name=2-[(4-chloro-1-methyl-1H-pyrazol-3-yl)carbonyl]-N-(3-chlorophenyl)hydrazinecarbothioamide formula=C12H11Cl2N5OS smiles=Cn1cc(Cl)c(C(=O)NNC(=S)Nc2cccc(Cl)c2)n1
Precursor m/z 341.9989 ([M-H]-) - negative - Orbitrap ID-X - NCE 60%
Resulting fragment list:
+++, above 30% of base peak at m/z 151.006.
++, 5-30% at m/z 115.030 155.012.
+, below 5% at m/z 57.009 57.975.
